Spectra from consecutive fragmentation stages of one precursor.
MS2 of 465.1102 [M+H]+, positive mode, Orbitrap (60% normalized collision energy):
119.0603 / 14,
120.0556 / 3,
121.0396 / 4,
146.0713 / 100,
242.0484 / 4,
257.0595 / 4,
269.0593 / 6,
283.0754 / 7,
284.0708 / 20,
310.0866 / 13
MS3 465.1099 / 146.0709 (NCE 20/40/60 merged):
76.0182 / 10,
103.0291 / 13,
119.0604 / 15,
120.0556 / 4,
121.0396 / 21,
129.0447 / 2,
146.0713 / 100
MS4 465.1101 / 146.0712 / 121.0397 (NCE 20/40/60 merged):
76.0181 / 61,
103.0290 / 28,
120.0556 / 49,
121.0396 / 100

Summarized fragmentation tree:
C22H19Cl2N8+, minus C14H11Cl2N5 gives C8H8N3+
formula: C22H18Cl2N8
class: Diazines / Pyrimidines and pyrimidine derivatives
smiles: Cc1cnc(-c2cnc(NCCNc3ccc(C#N)cn3)nc2-c2ccc(Cl)cc2Cl)[nH]1
